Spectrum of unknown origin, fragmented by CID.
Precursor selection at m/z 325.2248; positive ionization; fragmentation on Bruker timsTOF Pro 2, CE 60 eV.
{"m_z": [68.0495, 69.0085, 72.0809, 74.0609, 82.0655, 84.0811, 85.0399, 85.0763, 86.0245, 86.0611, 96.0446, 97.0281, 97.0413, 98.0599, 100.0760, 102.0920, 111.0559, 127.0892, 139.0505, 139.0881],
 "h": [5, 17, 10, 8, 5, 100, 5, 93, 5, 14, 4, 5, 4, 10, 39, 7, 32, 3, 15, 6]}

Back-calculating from [M+H]+, 325.2248 - 1.0073 yields a neutral mass of 324.2175 Da.
Mass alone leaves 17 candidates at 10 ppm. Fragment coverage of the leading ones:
C14H25FN8 -3.4 ppm, 80%
C16H28N4O3 +4.3 ppm, 99%
C21H28N2O -8.1 ppm, 93%
C9H25FN10O2 +9.0 ppm, 80%
Anyone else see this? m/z 139.0505 fits C6H7N2O2+ from C16H28N4O3 but nothing from C21H28N2O.
C16H28N4O3 is favoured by the fragmentation data (+4.3 ppm; RDBE 5).
Main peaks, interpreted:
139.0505 C6H7N2O2+, loss of C10H22N2O
111.0559 C5H7N2O+, loss of C11H22N2O2
100.0760 C5H10NO+, loss of C11H19N3O2; methylene-morpholinium
86.0611 C4H8NO+, loss of C12H21N3O2
85.0763 C4H9N2+, loss of C12H20N2O3
84.0811 C5H10N+, loss of C11H19N3O3
69.0085 C2HN2O+, loss of C14H28N2O2
Answer: C16H28N4O3, CCCc1noc(CCCC(=O)N2CCOC(CN(C)C)C2)n1
